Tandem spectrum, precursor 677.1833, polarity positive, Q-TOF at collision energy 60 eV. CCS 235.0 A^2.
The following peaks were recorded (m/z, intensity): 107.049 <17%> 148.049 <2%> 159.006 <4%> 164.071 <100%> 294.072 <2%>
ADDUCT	[2M+H]+
FORMULA	C16H13F3N2O3
FRAGMENTS	164.071 C9H10NO2+, 107.049 C7H7O+
GROUPS	amide, benzene ring, aryl fluoride
SMILES	C(=O)(NCc1cccc(OCC(N)=O)c1)c1cc(F)c(F)c(F)c1
